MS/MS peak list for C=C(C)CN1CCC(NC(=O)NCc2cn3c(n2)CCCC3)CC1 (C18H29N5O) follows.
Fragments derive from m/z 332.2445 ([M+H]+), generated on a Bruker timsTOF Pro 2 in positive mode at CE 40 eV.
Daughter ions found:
> 30 %: 135.0924 [C8H11N2+] | 5–30 %: 181.1340 [C10H17N2O+] / 178.0974 [C9H12N3O+] / 125.0716 [C6H9N2O+] / 138.1283 [C9H16N+]
